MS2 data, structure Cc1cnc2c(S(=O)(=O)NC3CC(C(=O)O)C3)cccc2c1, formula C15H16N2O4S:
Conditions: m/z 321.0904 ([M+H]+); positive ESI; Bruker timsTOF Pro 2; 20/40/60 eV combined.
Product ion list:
INTENSE, above 30% of base peak: m/z 115.0553,142.0662,321.0917
MODERATE, 5-30%: m/z 116.0544,206.0280,223.0547,303.0808
FAINT, below 5%: m/z 89.0399,140.0502,141.0572,190.0330,191.0398,224.0380,249.0699
CCS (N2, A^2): 169.5
